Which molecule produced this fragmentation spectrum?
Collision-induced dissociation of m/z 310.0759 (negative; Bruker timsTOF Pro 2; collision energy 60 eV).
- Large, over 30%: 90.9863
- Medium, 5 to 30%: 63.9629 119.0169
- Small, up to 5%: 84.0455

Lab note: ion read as [M-H]-, so M = 310.0759 + 1.0073 = 311.0832 Da.
For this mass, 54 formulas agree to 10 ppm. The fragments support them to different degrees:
C14H17NO5S +1.4 ppm, 100%
C12H19F2NO2S2 +2.1 ppm, 100%
C11H18FNO6S -2.3 ppm, 100%
C9H18ClN5O3S +4.1 ppm, 100%
Fragment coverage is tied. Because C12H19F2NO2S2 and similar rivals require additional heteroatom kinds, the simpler C14H17NO5S is chosen (+1.4 ppm; RDBE 7).
The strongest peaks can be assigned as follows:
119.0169 C4H7O2S-, loss of C10H9NO3
90.9863 C2H3O2S-, loss of C12H13NO3
63.9629 O2S-, loss of C14H16NO3
Explained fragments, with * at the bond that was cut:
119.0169 *C1CCCS1(=O)=O
90.9863 *CCS(*)(=O)=O
Answer: 4-{[1-(1,1-dioxo-1lambda6-thiolan-2-yl)-N-methylformamido]methyl}benzoic acid; C14H17NO5S; CN(Cc1ccc(C(=O)O)cc1)C(=O)C1CCCS1(=O)=O
